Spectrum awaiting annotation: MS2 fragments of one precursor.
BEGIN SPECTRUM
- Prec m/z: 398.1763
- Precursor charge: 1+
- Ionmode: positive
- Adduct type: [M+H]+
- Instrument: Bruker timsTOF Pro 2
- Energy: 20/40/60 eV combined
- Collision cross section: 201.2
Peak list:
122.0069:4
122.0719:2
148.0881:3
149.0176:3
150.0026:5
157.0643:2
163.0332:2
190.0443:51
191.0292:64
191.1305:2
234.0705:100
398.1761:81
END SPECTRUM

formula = C19H23N7OS
smiles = Cn1cc(C(=O)NCCN2CCN(c3ncccn3)CC2)c(-c2cccs2)n1
name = 1-methyl-N-{2-[4-(pyrimidin-2-yl)piperazin-1-yl]ethyl}-3-(thiophen-2-yl)-1H-pyrazole-4-carboxamide
